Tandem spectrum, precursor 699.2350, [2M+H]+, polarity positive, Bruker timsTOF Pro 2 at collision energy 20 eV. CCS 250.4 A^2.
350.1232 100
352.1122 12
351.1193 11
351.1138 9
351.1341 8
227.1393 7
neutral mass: 349.1148
formula: C18H20FNO3S
